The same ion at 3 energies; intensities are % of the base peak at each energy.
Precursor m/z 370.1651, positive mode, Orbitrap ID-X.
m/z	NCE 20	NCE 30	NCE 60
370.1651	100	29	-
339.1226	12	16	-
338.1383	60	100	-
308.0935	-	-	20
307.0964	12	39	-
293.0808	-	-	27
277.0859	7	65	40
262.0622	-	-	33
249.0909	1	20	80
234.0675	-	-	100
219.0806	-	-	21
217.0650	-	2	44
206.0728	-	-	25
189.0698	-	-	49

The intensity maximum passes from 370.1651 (C21H24NO5+) at low energy to 234.0675 (C16H10O2+) at high energy.
{"adduct": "[M+H]+", "fragments": "339.1226 C20H19O5+, 338.1383 C20H20NO4+, 307.0964 C19H15O4+, 293.0808 C18H13O4+, 277.0859 C18H13O3+, 262.0622 C17H10O3+, 249.0909 C17H13O2+, 234.0675 C16H10O2+", "formula": "C21H23NO5", "class": "Benzazepines", "np_class": "Alkaloids > Tyrosine alkaloids > Isoquinoline alkaloids", "name": "Fumaritridine", "smiles": "COc1cc2c(cc1O)C1(OC)Cc3ccc4c(c3C1N(C)CC2)OCO4", "reported_from": "Fumaria rostellata"}
